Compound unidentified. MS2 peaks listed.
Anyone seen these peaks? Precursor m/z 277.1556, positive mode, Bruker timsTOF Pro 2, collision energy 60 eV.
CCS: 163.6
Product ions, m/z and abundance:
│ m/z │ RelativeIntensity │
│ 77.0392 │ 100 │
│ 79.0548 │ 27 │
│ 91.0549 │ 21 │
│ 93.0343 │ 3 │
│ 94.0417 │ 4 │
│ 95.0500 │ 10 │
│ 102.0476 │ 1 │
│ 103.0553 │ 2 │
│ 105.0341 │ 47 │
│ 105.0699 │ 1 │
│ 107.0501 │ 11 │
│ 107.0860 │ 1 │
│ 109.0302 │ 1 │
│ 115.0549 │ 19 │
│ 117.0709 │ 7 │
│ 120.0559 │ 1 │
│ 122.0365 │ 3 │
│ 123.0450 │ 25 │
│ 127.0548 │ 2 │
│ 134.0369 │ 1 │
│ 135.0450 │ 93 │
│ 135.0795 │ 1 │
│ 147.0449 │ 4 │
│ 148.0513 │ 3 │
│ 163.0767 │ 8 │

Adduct [M+H]+ -> M = 277.1556 - 1.0073 = 276.1483 Da
Only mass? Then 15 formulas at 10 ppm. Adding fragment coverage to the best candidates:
C8H20N8OS +0.9 ppm, 78%
C15H20N2O3 +3.4 ppm, 98%
C13H17FN6 -5.6 ppm, 47%
C9H21N6O2P +7.1 ppm, 55%
C8H17FN8O2 +9.0 ppm, 63%
m/z 115.0549 fits C15H20N2O3 (as C9H7+) and rules out C8H20N8OS.
Best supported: C15H20N2O3, mass error +3.4 ppm, RDBE 7.
Explaining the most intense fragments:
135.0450 C8H7O2+, loss of C7H14N2O
123.0450 C7H7O2+, loss of C8H14N2O
105.0341 C7H5O+, loss of C8H16N2O2
79.0548 C6H7+, loss of C9H14N2O3
77.0392 C6H5+, loss of C9H16N2O3; phenyl
In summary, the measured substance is O=C1NCCCC1NCc1cccc2c1OCCCO2, of composition C15H20N2O3.
